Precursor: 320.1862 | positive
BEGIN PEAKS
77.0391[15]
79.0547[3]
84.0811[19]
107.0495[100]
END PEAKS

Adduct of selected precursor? [M+H]+
Which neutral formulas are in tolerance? C18H25NO4 (+1.8 ppm), C15H26FNO5 (-1.8 ppm), C16H22FN5O (-6.0 ppm), C13H23F2N5O2 (-9.6 ppm); 20 CHNOPSFCl formulas within 10 ppm
Best-fit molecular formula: C18H25NO4
Fragmentation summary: 107.0495 C7H7O+; 84.0811 C5H10N+; 77.0391 C6H5+
Translate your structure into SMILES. CC(C)COc1ccc(CC(=O)N2CCC(C)(C(=O)O)C2)cc1
Which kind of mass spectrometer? Bruker timsTOF Pro 2
Collision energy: 60 eV
Collision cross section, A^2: 186.0
